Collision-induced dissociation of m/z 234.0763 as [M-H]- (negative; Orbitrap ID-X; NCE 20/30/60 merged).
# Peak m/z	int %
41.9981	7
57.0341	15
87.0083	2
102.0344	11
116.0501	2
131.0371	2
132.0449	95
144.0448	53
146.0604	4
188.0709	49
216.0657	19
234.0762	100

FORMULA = C12H13NO4
PRECURSOR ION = C12H12NO4-
DIAGNOSTIC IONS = 41.9981 = cyanate
SMILES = c1ccc2c(c1)CN(CC(C)(O)C(=O)O)C2=O
